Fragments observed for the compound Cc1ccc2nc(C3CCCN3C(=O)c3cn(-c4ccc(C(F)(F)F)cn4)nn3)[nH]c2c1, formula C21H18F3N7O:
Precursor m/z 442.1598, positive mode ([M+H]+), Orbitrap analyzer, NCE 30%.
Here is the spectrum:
70.0650 <16.6> C4H8N+
133.0760 <36.2> C8H9N2+
173.1074 <7.1> C11H13N2+
175.0480 <4.3>
183.0918 <3.4> C12H11N2+
185.1074 <100.0> C12H13N2+
187.0479 <4.9>
200.1183 <14.7> C12H14N3+
212.1185 <9.0> C13H14N3+
213.0273 <16.0>
215.0430 <5.0>
224.1183 <6.6>
228.1134 <18.4> C13H14N3O+
252.1135 <9.1>
254.0904 <6.8>
268.0693 <2.8>
282.0853 <46.3>
345.0956 <25.7>
414.1540 <4.9>
442.1616 <4.0> C21H19F3N7O+
